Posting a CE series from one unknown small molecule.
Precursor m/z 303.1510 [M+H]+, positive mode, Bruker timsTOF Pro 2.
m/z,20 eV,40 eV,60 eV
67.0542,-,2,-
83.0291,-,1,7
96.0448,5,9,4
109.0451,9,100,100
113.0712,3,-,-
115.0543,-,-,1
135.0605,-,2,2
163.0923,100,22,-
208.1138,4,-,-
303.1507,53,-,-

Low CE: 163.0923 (C11H12F+) most intense. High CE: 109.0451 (C7H6F+) most intense.
Q: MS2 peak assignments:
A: 163.0923 C11H12F+, 109.0451 C7H6F+
Q: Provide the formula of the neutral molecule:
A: C17H19FN2O2
Q: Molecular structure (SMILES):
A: c1ccc(F)c(C2(C(=O)NCc3cc(C)no3)CCCC2)c1
